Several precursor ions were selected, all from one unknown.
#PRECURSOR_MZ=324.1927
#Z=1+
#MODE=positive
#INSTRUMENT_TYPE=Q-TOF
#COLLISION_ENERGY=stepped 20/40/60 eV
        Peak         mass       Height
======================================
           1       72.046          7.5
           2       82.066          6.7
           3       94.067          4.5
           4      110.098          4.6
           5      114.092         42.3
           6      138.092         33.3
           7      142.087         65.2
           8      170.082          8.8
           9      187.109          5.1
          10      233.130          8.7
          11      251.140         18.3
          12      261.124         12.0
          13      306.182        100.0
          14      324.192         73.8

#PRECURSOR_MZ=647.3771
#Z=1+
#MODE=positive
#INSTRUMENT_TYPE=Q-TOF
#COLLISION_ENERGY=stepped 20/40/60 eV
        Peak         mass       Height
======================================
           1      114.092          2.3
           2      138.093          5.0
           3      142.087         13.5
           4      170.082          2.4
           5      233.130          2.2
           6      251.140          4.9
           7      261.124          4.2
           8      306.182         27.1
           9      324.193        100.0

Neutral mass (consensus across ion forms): 323.1854 from 324.1927 as [M+H]+, 323.1849 from 647.3771 as [2M+H]+
Q: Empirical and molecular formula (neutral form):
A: C16H25N3O4
Q: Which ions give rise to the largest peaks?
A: from the [M+H]+ precursor, 306.182 C16H24N3O3+, 251.140 C13H19N2O3+, 142.087 C7H12NO2+, 138.092 C8H12NO+, 114.092 C6H12NO+
Q: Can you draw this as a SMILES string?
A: CN(C)C(=O)C1CCC(C(=O)NC2CCC(=O)NC23CCC3)O1
Q: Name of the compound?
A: (2R,5S)-N2,N2-dimethyl-N5-{6-oxo-5-azaspiro[3.5]nonan-9-yl}oxolane-2,5-dicarboxamide
